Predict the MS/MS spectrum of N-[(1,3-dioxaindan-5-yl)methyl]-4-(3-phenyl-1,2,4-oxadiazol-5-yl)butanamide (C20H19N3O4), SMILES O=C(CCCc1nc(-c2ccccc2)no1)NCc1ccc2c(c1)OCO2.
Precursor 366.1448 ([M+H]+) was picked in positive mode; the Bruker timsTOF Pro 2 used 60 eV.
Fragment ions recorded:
+++, over 30%: [135.045 [C8H7O2+]]
++, 5 to 30%: [77.039 [C6H5+], 79.054 [C6H7+], 105.034 [C7H5O+]]
